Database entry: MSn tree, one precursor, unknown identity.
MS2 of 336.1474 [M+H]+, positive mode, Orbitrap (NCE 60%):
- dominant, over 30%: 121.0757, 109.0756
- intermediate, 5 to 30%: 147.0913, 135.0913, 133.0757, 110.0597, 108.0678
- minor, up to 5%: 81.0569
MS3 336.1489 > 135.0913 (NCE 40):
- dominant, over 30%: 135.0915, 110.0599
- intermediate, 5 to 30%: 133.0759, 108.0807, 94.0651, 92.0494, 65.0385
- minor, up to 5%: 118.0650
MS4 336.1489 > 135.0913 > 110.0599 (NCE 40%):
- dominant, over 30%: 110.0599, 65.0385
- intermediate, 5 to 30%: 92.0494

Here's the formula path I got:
C15H22N5O2S+ -(C7H11N3O2S)-> C8H11N2+
Q: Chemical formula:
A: C15H21N5O2S
Q: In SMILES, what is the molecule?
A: Cc1ccnc(N2CCN(S(=O)(=O)c3c(C)cnn3C)CC2)c1
